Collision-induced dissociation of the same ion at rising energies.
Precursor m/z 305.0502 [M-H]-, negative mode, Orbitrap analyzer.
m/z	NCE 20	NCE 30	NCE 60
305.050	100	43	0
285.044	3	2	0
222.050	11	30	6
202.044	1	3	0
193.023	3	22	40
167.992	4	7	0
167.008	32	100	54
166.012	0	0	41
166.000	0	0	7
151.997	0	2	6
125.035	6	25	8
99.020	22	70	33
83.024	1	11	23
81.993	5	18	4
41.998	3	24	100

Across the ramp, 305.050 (C13H10FN4O2S-) is the base peak at the low end and 41.998 (CNO-) at the high end.
Note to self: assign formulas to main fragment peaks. 222.050 C10H9FN3S-; 193.023 C9H6FN2S-; 167.008 C7H4FN2S-; 166.012 C8H5FNS-; 125.035 C5H5N2O2-; 99.020 C3H3N2O2-; 83.024 C3H3N2O-; 81.993 C3NO2-. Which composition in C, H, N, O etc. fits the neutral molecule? C13H11FN4O2S. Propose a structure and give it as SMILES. O=C1CNC(=O)N1C1CN(c2nc3c(F)cccc3s2)C1.
